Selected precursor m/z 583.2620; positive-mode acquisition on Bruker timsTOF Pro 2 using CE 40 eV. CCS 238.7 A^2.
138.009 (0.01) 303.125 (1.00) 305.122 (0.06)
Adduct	[2M+Na]+
Formula	C13H20N4OS
Precursor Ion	C26H40N8NaO2S2+
Fragments	303.125 C13H20N4NaOS+
Name	N-({[1,1'-bi(cyclopropane)]-1-yl}methyl)-2-[(4-methyl-4H-1,2,4-triazol-3-yl)sulfanyl]propanamide
Smiles	CC(Sc1nncn1C)C(=O)NCC1(C2CC2)CC1
